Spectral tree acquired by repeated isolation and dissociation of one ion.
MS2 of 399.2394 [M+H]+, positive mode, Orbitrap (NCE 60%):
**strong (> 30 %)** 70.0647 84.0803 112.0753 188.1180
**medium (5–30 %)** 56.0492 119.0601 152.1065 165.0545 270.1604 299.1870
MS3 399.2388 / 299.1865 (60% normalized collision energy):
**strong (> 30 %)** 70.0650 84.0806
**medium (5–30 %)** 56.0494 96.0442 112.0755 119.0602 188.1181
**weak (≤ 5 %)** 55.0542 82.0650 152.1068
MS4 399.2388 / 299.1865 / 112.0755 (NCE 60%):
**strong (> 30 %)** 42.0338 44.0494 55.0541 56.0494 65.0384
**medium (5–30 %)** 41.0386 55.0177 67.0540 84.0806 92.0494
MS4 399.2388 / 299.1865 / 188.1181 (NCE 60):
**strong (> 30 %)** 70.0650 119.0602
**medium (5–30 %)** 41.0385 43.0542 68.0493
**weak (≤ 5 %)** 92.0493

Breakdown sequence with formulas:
C22H31N4O3+, minus C5H8O2 gives C17H23N4O+, minus C11H13N3 gives C6H10NO+
C22H31N4O3+, minus C5H8O2 gives C17H23N4O+, minus C6H9NO gives C11H14N3+
1. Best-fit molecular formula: C22H30N4O3
2. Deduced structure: c1nc2ccccc2n1C1CCN(C(=O)C2CCCN(C(=O)OC(C)(C)C)C2)C1
